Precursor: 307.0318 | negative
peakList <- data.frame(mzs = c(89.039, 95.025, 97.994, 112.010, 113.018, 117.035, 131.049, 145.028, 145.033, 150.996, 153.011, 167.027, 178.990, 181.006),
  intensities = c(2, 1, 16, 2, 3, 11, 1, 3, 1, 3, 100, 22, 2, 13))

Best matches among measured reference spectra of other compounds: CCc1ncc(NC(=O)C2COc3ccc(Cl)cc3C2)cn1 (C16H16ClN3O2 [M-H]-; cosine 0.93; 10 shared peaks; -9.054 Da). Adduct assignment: [M-H]-. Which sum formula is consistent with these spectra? C14H13ClN2O2S. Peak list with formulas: 181.006 C9H6ClO2-; 167.027 C9H8ClO-; 153.011 C8H6ClO-; 117.035 C8H5O-; 97.994 C3H2N2S-. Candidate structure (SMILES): Cc1cnc(NC(=O)C2COc3ccc(Cl)cc3C2)s1. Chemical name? 6-chloro-N-(5-methyl-1,3-thiazol-2-yl)-3,4-dihydro-2H-1-benzopyran-3-carboxamide. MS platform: Bruker timsTOF Pro 2. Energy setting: 60 eV. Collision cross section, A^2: 171.8.
